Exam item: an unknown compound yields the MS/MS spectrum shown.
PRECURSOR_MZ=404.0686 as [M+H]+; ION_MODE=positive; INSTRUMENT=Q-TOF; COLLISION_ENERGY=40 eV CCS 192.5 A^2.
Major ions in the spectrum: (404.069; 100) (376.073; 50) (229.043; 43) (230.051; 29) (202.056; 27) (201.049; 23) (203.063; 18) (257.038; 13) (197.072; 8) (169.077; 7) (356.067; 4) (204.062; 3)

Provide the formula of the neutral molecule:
C19H12F3N3O2S
Predicted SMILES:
Cc1nc(-c2ccco2)nc2sc(C(=O)Nc3ccc(F)c(F)c3F)c(C)c12
